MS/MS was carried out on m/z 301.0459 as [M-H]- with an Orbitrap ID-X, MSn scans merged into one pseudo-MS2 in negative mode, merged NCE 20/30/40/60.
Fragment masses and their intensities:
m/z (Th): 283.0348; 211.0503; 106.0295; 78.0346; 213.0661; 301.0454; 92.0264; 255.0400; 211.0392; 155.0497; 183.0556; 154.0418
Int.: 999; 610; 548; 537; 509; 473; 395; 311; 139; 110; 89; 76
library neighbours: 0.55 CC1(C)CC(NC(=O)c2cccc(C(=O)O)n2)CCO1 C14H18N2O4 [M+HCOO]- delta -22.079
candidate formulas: C7H13ClF2N6OS (+1.2 ppm), C14H10N2O6 (-2.3 ppm), C14H13ClF2O3 (+3.5 ppm), C12H15ClF4S (+4.2 ppm), C12H10ClF3N4 (-4.7 ppm); 31 CHNOPSFCl formulas within 5 ppm
formula: C14H10N2O6
neutral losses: H2O (water) to 283.0348; CH2O2 (formic acid (or H2O + CO)) to 255.0400
class: Azobenzenes
name: Olsalazine
smiles: O=C(O)c1cc(N=Nc2ccc(O)c(C(=O)O)c2)ccc1O
